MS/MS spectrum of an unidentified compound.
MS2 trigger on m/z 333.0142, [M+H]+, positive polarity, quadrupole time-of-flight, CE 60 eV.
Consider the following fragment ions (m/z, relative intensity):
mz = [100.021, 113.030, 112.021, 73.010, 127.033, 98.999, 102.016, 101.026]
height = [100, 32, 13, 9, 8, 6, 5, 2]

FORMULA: C12H13ClN2O3S2
SMILES: Cc1ncsc1CN(C)S(=O)(=O)c1cccc(Cl)c1O
NAME: 3-chloro-2-hydroxy-N-methyl-N-[(4-methyl-1,3-thiazol-5-yl)methyl]benzene-1-sulfonamide
